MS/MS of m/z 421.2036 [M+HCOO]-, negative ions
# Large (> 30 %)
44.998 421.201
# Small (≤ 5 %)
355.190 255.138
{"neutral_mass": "376.2050", "formula": "C22H29FO4", "smiles": "CC(=O)C1(O)CCC2C3CC(C)C4=CC(=O)C=CC4(C)C3(F)C(O)CC21C", "name": "fluorometholone", "instrument": "Orbitrap ID-X", "collision_energy": "merged NCE 15/20/60"}
